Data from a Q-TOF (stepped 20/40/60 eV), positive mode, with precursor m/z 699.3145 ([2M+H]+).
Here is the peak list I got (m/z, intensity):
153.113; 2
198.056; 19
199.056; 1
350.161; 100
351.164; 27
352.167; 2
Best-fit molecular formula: C19H19N5O2. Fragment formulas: 350.161 C19H20N5O2+, 198.056 C12H8NO2+. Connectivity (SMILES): CCc1nnc2n1CCN(C(=O)c1cccnc1Oc1ccccc1)C2. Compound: 3-{3-ethyl-5H,6H,7H,8H-[1,2,4]triazolo[4,3-a]pyrazine-7-carbonyl}-2-phenoxypyridine.
